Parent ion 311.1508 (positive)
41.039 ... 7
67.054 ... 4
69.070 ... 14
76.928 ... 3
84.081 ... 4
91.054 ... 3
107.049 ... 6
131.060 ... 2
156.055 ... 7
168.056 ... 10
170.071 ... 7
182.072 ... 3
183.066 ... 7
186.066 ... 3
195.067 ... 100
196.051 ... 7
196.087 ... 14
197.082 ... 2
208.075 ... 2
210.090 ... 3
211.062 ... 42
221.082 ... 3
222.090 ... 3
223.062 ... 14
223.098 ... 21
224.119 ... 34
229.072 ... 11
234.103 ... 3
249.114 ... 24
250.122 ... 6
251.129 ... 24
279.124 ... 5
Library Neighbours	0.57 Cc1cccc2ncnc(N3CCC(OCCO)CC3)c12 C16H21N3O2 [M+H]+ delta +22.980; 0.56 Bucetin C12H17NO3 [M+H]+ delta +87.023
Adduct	[M+H]+
Candidate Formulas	C12H21F3N4S (-1.2 ppm), C11H24Cl2N6 (-1.4 ppm), C17H18N4O2 (+1.8 ppm); 17 CHNOPSFCl formulas within 5 ppm
Formula	C17H18N4O2
Fragments	251.129 C15H15N4+; 249.114 C15H13N4+; 224.119 C14H14N3+; 211.062 C11H7N4O+; 195.067 C11H7N4+
Smiles	c1ccc2nc(C(C#N)C(=O)OC)c(N3CCCCC3)nc2c1
Instrument	Orbitrap ID-X
Collision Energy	NCE 60%
